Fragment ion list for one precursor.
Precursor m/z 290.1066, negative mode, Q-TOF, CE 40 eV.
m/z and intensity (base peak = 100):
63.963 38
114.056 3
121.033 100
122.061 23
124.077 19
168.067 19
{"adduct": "[M-H]-", "precursor_ion": "C12H20NO5S-", "formula": "C12H21NO5S", "rdbe": "3", "smiles": "CC(C)CS(=O)(=O)CCC(=O)N1CCCC1C(=O)O"}
